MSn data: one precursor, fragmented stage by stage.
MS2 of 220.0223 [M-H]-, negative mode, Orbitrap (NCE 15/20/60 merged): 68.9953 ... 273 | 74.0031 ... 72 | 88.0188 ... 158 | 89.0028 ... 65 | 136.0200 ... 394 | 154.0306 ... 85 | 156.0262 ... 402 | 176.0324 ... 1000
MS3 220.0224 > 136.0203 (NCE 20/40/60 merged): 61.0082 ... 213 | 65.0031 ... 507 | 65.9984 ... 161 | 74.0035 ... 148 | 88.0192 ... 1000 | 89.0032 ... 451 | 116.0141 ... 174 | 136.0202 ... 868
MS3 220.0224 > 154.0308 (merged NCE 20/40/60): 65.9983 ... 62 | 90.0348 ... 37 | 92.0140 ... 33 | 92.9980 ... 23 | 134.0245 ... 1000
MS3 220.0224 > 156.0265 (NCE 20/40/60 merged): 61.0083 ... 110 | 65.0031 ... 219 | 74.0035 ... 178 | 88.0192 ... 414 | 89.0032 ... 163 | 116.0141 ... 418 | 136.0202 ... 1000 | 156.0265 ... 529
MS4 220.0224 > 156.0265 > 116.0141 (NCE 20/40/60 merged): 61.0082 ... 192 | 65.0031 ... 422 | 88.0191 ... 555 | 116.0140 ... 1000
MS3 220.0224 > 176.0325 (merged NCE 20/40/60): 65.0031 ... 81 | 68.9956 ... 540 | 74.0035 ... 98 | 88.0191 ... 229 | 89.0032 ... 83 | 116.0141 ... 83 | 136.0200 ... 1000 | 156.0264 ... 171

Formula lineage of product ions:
C8H5F3NO3- -(CH2F2O2)-> C7H3FNO-
C8H5F3NO3- -(CF2O)-> C7H5FNO2-
C8H5F3NO3- -(CHFO2)-> C7H4F2NO- -(F2H2)-> C7H2NO-
C8H5F3NO3- -(CO2)-> C7H5F3NO-
FORMULA	C8H6F3NO3
SMILES	O=C(O)c1cccn(CC(F)(F)F)c1=O
NAME	2-Oxo-1-(2,2,2-trifluoroethyl)-1,2-dihydropyridine-3-carboxylic acid
